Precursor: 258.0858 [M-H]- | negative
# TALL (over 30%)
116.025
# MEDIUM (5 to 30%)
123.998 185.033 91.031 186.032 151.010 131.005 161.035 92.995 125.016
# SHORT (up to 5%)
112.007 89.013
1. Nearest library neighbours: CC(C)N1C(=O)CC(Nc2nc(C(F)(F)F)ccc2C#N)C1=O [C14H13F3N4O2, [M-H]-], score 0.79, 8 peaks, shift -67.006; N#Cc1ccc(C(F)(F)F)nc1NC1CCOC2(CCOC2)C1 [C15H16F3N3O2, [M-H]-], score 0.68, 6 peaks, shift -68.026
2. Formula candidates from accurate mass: C11H12F3N3O (-0.7 ppm), C7H18ClN3O5 (-1.6 ppm), C9H17N5S2 (+2.1 ppm), C9H17F3NO2P (-7.0 ppm), C11H18ClN3S (+8.0 ppm); 19 CHNOPSFCl formulas within 10 ppm
3. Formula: C11H12F3N3O
4. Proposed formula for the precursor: C11H11F3N3O-
5. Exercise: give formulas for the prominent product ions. 185.033 C8H4F3N2-; 161.035 C6H4F3N2-; 151.010 C7HF2N2-; 116.025 C6H2N3-
6. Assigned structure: CCC(CO)Nc1nc(C(F)(F)F)ccc1C#N
7. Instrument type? Bruker timsTOF Pro 2
8. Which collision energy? 60 eV
9. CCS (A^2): 150.2
